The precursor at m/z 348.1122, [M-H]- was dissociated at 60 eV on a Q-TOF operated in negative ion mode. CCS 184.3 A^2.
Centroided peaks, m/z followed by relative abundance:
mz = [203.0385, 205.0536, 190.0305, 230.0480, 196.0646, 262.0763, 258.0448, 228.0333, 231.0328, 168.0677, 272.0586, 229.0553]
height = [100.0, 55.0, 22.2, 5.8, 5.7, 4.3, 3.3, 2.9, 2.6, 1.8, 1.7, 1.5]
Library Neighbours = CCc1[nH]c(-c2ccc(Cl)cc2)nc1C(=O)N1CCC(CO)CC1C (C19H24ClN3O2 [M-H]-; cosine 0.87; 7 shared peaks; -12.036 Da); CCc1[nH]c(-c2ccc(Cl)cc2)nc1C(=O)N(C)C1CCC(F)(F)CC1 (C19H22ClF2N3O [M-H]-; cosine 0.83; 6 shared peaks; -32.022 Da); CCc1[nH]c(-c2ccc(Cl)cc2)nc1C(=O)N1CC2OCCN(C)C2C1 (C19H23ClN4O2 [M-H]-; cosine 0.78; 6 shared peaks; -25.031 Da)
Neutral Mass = 349.1193
Candidate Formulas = C17H20ClN3O3 (+0.5 ppm), C15H19ClF3N3O (+7.5 ppm), C12H26ClF2N3S2 (-8.6 ppm), C14H24ClN3O3S (-9.2 ppm); 79 CHNOPSFCl formulas within 10 ppm
Formula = C17H20ClN3O3
Fragments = 262.0763 C13H13ClN3O-; 258.0448 C13H9ClN3O-; 230.0480 C12H9ClN3-; 205.0536 C11H10ClN2-; 203.0385 C11H8ClN2-
Smiles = CCc1[nH]c(-c2ccc(Cl)cc2)nc1C(=O)N(C)C1COCC1O
